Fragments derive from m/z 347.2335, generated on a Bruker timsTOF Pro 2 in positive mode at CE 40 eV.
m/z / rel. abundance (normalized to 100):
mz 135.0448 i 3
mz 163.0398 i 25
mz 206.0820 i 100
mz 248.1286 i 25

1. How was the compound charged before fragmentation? [M+H]+
2. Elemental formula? C20H30N2O3
3. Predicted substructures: carboxylic acid; amide; tertiary amine; benzene ring
4. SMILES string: c1c(C(=O)O)ccc(C(=O)N(CCN2CCCCCC2)C(C)C)c1C
